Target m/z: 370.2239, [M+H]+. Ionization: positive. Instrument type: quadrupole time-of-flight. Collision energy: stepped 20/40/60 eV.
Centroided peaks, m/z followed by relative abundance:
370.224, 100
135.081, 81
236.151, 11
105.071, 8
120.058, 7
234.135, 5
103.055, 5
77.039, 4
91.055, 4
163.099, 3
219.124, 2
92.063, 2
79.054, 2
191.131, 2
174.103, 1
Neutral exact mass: 369.2165. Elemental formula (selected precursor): C20H28N5O2+. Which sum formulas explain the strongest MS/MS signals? 236.151 C11H18N5O+; 234.135 C11H16N5O+; 135.081 C9H11O+; 120.058 C6H6N3+; 105.071 C8H9+; 103.055 C8H7+; 91.055 C7H7+; 77.039 C6H5+. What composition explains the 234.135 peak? C11H16N5O+. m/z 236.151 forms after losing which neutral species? C9H10O. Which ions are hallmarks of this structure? 91.055 = benzyl/tropylium, 77.039 = phenyl. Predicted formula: C20H27N5O2. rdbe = 10. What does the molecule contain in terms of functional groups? amide; methoxy; secondary amine; aniline nitrogen; benzene ring; pyrrolidine; pyrimidine. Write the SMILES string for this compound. COc1cc(CNC2CCN(c3nc(C(N)=O)nc(C)c3C)C2)ccc1C.
